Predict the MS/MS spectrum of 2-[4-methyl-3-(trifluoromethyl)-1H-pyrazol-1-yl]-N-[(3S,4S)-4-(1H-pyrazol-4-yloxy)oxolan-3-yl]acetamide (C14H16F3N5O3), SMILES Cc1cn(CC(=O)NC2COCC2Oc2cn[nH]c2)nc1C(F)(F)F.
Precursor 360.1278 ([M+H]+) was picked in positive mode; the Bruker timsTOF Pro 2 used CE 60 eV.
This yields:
ABUNDANT, > 30 % at m/z 163.048.
LESS ABUNDANT, 5–30 % at m/z 80.050, 95.030, 97.040, 107.061, 113.051, 116.031, 131.042.
Collision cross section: 173.3
